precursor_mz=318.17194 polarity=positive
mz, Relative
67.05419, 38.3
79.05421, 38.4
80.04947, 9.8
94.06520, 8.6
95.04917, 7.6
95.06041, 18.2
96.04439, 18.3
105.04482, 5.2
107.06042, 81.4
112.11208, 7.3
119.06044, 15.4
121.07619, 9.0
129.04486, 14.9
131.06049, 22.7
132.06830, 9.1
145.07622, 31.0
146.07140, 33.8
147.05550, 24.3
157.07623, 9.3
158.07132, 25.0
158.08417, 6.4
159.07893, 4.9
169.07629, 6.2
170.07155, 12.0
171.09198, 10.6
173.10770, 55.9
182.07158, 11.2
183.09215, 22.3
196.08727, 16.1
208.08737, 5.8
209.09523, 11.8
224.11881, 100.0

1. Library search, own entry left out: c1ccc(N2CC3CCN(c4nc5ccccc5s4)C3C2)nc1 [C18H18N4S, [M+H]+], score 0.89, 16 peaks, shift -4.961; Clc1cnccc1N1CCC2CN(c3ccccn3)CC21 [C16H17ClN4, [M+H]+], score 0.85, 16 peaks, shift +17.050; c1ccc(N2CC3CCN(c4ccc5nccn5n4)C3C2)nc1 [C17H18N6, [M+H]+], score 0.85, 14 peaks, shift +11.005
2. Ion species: [M+H]+
3. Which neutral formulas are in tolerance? C19H19N5 (+1.9 ppm), C8H22ClF2N9 (-2.6 ppm), C13H26F3NO2S (+3.2 ppm); 12 CHNOPSFCl formulas within 5 ppm
4. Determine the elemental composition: C19H19N5
5. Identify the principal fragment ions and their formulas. 224.11881 C14H14N3+, 173.10770 C11H13N2+, 107.06042 C6H7N2+, 79.05421 C6H7+, 67.05419 C5H7+
6. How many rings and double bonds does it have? 13
7. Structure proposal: c1ccc(N2CC3CCN(c4cnc5ccccc5n4)C3C2)nc1
8. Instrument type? Orbitrap ID-X
9. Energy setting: NCE 60
